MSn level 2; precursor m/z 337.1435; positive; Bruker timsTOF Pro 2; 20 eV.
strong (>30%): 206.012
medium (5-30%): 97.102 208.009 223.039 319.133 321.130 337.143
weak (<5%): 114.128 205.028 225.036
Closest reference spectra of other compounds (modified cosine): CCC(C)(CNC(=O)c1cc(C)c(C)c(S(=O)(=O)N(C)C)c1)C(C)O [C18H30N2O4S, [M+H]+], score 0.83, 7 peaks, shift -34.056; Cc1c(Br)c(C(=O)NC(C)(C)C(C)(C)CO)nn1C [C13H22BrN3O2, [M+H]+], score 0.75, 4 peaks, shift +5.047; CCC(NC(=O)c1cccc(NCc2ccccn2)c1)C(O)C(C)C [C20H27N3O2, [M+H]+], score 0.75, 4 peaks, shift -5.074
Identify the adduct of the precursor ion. [M+H]+
What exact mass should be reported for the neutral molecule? 336.1353
Candidate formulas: C13H21F5O4 (+0.7 ppm), C15H26Cl2N2O2 (-2.7 ppm), C16H21ClN4O2 (+2.7 ppm); 63 CHNOPSFCl formulas within 10 ppm
Predicted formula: C16H21ClN4O2
Neutral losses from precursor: H2O (water) to 319.133
Proposed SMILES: CCC(NC(=O)c1cc(Cl)ccc1-n1cncn1)C(O)C(C)C
